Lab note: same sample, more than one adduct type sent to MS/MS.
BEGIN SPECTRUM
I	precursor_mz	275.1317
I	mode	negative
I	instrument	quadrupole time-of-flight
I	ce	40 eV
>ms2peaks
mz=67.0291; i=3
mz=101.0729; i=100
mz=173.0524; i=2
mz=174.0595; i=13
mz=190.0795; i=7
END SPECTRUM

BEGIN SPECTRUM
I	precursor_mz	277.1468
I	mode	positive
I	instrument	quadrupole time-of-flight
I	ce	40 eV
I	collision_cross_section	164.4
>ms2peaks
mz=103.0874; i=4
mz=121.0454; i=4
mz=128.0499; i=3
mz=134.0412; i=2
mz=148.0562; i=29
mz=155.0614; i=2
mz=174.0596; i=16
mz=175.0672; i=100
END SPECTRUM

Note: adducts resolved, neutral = 276.1390 from 275.1317 as [M-H]-; 276.1395 from 277.1468 as [M+H]+.
Formula	C14H17FN4O
Fragments	from the [M-H]- precursor, 190.0795 C10H9FN3-, 174.0595 C10H7FN2-, 101.0729 C4H9N2O-
Smiles	CN(C)CC(=O)NC(c1ccc(F)cc1)c1ncc[nH]1
